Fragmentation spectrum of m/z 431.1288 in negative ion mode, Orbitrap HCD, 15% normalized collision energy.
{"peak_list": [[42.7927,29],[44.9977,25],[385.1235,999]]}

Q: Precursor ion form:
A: [M+HCOO]-
Q: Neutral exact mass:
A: 386.1310
Q: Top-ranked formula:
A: C20H20ClFN4O
Q: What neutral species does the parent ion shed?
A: CH2O2 (formic acid from the adduct) to 385.1235
Q: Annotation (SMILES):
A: CC(NC(=O)C1CCN(c2ccc(C#N)cn2)CC1)c1ccc(Cl)c(F)c1
